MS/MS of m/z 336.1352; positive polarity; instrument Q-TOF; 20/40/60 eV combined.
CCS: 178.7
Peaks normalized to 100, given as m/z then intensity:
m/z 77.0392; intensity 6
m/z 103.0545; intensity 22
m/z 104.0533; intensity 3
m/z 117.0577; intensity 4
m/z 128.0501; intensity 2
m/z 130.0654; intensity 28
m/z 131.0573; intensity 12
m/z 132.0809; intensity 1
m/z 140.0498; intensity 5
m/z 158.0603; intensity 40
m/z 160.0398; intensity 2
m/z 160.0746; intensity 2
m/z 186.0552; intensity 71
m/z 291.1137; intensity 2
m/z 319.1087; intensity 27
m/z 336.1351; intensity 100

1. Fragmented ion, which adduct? [M+H]+
2. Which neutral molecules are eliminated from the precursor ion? H3N (ammonia) to 319.1087
3. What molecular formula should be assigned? C19H17N3O3
4. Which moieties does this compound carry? amide; benzene ring; pyridine; furan
5. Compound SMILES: Cc1nc(-c2ccco2)ccc1C(=O)Nc1cccc(C(N)=O)c1C
